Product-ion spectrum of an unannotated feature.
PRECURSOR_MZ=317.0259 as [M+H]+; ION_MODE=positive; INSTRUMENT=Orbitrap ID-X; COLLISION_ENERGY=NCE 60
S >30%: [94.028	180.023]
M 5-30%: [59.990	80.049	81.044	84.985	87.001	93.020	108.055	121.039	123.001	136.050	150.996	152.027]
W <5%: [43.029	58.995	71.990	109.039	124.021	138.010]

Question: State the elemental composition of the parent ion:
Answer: C14H10ClN4OS+
Question: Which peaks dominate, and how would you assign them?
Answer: 180.023 C7H6N3OS+, 152.027 C6H6N3S+, 150.996 C6H3N2OS+, 138.010 C7H5ClN+, 136.050 C6H6N3O+, 108.055 C5H6N3+, 71.990 C2H2NS+
Question: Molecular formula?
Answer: C14H9ClN4OS
Question: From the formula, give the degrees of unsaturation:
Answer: 12
Question: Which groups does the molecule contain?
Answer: thioether, benzene ring, furan, aryl chloride
Question: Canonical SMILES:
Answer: n1nc2n(c1-c1ccco1)N=C(c1ccccc1Cl)CS2
